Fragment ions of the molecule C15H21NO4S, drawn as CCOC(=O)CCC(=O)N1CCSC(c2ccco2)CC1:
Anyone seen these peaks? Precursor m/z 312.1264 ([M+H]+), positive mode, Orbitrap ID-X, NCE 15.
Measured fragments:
107.049 100
129.054 10
172.043 30
218.085 13
266.085 18
312.126 25
